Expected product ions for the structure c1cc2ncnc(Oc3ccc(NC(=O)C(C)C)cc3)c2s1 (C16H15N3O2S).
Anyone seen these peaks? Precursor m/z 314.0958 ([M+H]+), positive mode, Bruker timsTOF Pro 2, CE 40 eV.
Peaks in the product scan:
above 30% of base peak: 126.001
5-30%: 98.007,153.012,162.092,189.103,244.055,314.097
below 5%: 119.061,136.010,227.029,243.047,298.065
